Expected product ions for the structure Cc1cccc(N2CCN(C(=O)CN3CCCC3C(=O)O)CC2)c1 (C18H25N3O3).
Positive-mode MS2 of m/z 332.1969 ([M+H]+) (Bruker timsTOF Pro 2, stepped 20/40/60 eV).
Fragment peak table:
70.065:26 82.065:9 84.081:18 100.076:67 128.071:100 177.140:21 286.192:33 332.198:49
CCS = 186.4
